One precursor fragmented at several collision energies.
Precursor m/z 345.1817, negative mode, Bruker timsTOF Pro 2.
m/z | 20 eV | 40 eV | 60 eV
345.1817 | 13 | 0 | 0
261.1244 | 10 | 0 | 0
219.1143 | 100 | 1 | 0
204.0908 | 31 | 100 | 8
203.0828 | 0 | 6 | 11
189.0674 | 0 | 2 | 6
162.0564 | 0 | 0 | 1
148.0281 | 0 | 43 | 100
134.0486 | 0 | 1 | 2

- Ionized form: [M-H]-
- Exercise: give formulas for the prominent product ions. 219.1143 C12H15N2O2-; 204.0908 C11H12N2O2-; 203.0828 C11H11N2O2-
- Top-ranked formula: C19H26N2O4
- Deduced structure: CN1C(=O)C(C)(C)COc2ccc(NC(=O)CC3(O)CCCC3)cc21
